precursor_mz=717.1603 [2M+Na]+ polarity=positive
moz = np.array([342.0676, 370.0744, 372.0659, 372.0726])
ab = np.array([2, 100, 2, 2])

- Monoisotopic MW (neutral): 347.0852
- Composition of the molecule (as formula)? C15H14FN5O2S
- Instrument: Bruker timsTOF Pro 2
- Which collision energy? 20 eV
- Collision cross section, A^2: 240.8
